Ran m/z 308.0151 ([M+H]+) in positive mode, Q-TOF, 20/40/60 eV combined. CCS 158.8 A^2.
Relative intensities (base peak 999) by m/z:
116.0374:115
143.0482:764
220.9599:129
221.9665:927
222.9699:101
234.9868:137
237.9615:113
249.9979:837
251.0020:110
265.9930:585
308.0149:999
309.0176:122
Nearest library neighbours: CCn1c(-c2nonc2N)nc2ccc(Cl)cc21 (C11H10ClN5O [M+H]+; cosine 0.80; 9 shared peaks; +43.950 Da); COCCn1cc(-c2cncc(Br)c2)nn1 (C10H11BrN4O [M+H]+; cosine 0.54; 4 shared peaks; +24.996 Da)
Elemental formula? C11H10BrN5O
Compound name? 4-(5-bromo-1-ethyl-1H-1,3-benzodiazol-2-yl)-1,2,5-oxadiazol-3-amine
Structure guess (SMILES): CCn1c(-c2nonc2N)nc2cc(Br)ccc21
